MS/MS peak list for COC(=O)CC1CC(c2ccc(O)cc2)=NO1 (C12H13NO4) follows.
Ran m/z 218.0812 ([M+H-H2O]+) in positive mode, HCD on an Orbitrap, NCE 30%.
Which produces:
99.0438 0.19
158.0601 0.18
159.0678 0.24
160.0391 0.15
176.0708 0.53
186.0551 1.00
218.0816 0.71
